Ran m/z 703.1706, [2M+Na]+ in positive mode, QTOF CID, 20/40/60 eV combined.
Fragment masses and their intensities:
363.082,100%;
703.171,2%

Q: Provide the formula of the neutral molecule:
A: C15H20N2O3S2
